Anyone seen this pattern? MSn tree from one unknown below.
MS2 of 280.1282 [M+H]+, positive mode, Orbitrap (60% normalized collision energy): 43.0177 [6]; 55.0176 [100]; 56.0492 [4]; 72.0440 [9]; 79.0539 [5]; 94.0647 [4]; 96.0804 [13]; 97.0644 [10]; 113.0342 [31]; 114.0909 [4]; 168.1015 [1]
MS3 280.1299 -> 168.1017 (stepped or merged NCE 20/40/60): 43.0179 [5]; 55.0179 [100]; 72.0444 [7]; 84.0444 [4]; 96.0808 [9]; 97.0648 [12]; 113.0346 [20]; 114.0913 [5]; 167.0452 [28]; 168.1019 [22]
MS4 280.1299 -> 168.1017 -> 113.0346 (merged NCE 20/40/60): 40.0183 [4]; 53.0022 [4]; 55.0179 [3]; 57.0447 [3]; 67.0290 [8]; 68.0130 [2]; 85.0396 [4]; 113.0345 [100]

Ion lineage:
C13H18N3O4+ -(C4H4N2O2)-> C9H14NO2+
1. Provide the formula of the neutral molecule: C13H17N3O4
2. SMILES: O=C(CCn1[nH]c(=O)ccc1=O)N1CCC2CC2(O)C1
